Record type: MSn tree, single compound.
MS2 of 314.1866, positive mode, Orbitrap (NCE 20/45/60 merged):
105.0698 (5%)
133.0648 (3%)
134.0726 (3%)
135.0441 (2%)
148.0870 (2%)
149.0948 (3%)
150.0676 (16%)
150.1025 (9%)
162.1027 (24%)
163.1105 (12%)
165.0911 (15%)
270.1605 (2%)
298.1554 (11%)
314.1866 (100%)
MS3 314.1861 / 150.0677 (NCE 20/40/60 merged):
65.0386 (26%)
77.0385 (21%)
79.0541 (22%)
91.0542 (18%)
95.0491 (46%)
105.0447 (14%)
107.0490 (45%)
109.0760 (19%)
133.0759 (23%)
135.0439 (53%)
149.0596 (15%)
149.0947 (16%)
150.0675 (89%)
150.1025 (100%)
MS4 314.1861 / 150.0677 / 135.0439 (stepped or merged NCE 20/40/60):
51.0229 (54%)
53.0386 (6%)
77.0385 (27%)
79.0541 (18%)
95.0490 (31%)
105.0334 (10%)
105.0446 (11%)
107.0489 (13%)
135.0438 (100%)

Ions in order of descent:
C18H24N3O2+, minus C9H14N3 gives C9H10O2+, minus CH3 gives C8H7O2+
Q: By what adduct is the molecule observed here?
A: [M+H]+
Q: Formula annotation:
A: C18H23N3O2
Q: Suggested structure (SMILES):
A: COc1ccc(CCNc2nc(C)nc3c2CCC3)cc1OC
Q: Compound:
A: N-[2-(3,4-dimethoxyphenyl)ethyl]-2-methyl-5H,6H,7H-cyclopenta[d]pyrimidin-4-amine
